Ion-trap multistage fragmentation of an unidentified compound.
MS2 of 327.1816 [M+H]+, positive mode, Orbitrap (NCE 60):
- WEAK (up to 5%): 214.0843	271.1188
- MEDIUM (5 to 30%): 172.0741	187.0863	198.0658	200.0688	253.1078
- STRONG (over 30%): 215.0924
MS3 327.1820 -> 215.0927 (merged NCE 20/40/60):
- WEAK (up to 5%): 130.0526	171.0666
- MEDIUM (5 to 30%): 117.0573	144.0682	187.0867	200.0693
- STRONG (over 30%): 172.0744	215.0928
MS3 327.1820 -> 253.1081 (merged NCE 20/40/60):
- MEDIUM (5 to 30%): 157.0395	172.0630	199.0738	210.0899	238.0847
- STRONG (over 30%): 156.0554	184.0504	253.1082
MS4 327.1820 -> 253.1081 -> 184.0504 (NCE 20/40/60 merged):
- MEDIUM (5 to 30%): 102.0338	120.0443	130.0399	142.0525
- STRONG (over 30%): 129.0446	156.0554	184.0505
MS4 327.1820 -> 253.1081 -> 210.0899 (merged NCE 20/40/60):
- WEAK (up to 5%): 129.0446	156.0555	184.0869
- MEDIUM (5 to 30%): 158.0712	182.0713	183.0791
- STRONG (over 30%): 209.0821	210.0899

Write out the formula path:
C18H23N4O2+ -(C7H12O)-> C11H11N4O+
C18H23N4O2+ -(C4H10O)-> C14H13N4O+ -(C2H3O)-> C12H10N4+
- Composition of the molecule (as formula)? C18H22N4O2
- Candidate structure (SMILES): CCC(=O)Nc1nn(CC(C)C)c2nc3ccc(OC)cc3cc12
